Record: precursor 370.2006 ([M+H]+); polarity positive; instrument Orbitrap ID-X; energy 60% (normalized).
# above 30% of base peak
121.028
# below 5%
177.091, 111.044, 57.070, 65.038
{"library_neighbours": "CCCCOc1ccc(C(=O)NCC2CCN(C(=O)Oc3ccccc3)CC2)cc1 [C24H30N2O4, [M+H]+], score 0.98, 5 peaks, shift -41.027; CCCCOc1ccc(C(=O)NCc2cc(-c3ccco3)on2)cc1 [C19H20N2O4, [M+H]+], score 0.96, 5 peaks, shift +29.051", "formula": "C22H27NO4", "fragments": "177.091 C11H13O2+, 121.028 C7H5O2+", "groups": "amide; benzene ring", "smiles": "CCCCOc1ccc(C(=O)Nc2ccccc2OCC2CCCO2)cc1"}
